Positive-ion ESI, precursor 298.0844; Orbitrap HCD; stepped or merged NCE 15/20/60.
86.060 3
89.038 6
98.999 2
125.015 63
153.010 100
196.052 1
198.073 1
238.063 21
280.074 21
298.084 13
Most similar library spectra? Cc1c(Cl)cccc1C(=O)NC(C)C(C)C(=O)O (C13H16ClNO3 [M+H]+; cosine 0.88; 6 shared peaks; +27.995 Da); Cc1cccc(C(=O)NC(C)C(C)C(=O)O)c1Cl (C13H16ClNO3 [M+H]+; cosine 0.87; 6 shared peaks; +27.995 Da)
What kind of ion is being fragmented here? [M+H]+
Suggest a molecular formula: C14H16ClNO4
Assign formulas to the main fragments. 280.074 C14H15ClNO3+; 238.063 C12H13ClNO2+; 153.010 C8H6ClO+; 125.015 C7H6Cl+; 89.038 C7H5+
RDB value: 7
What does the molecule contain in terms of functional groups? carboxylic acid; amide; benzene ring; morpholine; aryl chloride
Structure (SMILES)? Cc1cccc(C(=O)N2CCOCC2CC(=O)O)c1Cl
